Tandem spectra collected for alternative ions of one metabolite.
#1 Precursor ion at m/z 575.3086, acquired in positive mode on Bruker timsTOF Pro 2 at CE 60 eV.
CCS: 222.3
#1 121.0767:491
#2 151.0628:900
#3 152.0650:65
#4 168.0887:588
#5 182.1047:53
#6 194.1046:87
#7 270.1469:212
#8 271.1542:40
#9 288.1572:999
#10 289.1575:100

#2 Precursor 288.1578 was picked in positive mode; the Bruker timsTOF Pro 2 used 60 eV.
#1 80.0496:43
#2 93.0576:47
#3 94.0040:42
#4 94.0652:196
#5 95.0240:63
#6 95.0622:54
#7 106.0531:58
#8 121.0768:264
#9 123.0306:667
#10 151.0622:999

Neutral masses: 287.1507 from 575.3086 as [2M+H]+, 287.1505 from 288.1578 as [M+H]+.
Which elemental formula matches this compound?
C13H17N7O
Fragmentation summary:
from the [M+H]+ precursor, 151.0622 C6H7N4O+, 123.0306 C4H3N4O+, 121.0768 C7H9N2+, 106.0531 C6H6N2+, 94.0652 C6H8N+
Write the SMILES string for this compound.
O=C(c1nc2n(n1)CCCN2)N1CCCc2n[nH]cc2C1
